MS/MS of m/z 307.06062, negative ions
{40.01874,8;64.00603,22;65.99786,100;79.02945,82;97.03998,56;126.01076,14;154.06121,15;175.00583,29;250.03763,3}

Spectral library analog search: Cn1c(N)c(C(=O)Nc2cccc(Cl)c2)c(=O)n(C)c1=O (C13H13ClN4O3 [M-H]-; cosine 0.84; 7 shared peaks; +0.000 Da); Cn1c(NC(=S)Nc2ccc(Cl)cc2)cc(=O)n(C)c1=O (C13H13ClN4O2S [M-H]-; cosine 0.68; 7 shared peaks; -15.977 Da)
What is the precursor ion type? [M-H]-
Which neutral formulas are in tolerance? C13H13ClN4O3 (+0.9 ppm), C10H20Cl2F2N2S (-4.3 ppm), C11H17FN2O3S2 (+4.7 ppm); 38 CHNOPSFCl formulas within 5 ppm
Suggest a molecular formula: C13H13ClN4O3
Predicted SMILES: Cn1c(NC(=O)Nc2cccc(Cl)c2)cc(=O)n(C)c1=O
Which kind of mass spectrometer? Orbitrap ID-X
Collision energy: NCE 60%
